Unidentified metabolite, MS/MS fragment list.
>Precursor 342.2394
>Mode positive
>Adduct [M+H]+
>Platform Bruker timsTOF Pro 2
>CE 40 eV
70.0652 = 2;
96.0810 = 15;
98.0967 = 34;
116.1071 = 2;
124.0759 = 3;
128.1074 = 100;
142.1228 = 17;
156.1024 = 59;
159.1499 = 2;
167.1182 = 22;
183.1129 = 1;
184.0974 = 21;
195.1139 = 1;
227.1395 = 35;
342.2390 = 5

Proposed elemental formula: C17H31N3O4
SMILES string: COC1CCCCN(CC(=O)NCCN2CCOCC2(C)C)C1=O
